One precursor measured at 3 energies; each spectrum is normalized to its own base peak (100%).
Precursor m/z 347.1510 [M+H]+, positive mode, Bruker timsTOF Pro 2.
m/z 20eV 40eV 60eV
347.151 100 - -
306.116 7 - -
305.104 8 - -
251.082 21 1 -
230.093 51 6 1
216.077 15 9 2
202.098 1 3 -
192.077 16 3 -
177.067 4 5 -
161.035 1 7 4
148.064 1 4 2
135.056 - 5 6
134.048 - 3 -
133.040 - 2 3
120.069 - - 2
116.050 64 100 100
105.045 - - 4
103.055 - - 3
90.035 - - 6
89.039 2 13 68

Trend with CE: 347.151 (C20H19N4O2+) dominant early, 116.050 (C8H6N+) dominant late.
Q: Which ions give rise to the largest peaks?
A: 230.093 C12H12N3O2+, 216.077 C11H10N3O2+, 192.077 C9H10N3O2+, 116.050 C8H6N+, 89.039 C7H5+
Q: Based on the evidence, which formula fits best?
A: C20H18N4O2
Q: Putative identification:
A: N-[(4-cyanophenyl)methyl]-3,6-dimethyl-N-(prop-2-en-1-yl)-[1,2]oxazolo[5,4-b]pyridine-4-carboxamide
Q: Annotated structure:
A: C=CCN(Cc1ccc(C#N)cc1)C(=O)c1cc(C)nc2onc(C)c12
